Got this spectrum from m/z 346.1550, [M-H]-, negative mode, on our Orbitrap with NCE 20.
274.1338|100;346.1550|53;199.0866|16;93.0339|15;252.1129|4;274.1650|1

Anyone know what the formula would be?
C21H21N3O2
What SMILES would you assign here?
CC(Oc1ccccc1)C(=O)Nc1cccc(-c2cnc3n2CCC3)c1
